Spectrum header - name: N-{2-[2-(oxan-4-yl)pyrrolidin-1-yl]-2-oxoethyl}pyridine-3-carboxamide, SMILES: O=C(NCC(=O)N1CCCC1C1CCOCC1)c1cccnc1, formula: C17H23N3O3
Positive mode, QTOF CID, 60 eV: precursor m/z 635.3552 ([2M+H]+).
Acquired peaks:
strong (>30%): 135.0559 [C7H7N2O+] 156.1383 [C9H18NO+]
medium (5-30%): 92.0482 [C6H6N+] 95.0839 [C7H11+] 109.1003 [C8H13+] 163.0500 [C8H7N2O2+] 190.1215
weak (<5%): 139.1101 [C9H15O+]
CCS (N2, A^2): 240.8
